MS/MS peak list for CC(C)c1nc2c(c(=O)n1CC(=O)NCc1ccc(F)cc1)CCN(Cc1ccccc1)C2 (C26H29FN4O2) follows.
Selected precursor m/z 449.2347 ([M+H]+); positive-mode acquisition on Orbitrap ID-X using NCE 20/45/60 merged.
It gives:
65.038 (4), 91.054 (100) C7H7+, 135.055 (7) C7H7N2O+, 204.113 (6) C11H14N3O+, 205.121 (2) C11H15N3O+, 232.108 (18) C12H14N3O2+, 233.116 (7) C12H15N3O2+, 234.124 (4) C12H16N3O2+, 324.171 (3) C19H22N3O2+, 357.172 (5) C19H22FN4O2+, 449.235 (60) C26H30FN4O2+
